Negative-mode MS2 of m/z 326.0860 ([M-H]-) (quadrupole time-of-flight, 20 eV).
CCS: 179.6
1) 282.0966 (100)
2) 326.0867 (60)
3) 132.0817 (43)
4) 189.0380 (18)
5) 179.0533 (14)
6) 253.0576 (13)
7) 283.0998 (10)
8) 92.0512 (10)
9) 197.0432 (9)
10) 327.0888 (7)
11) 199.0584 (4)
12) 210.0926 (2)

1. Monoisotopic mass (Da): 327.0929
2. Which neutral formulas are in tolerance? C18H17NO3S (+1.1 ppm), C6H17F4N7S2 (+3.0 ppm), C12H18N5O2PS (+4.3 ppm), C16H16F3NOS (+8.6 ppm); 62 CHNOPSFCl formulas within 10 ppm
3. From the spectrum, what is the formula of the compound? C18H17NO3S
4. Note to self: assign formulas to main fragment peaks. 282.0966 C17H16NOS-; 189.0380 C11H9OS-; 132.0817 C9H10N-
5. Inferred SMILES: Cc1ccc(C(=O)N2CC(C(=O)O)C2)c(Sc2ccccc2)c1
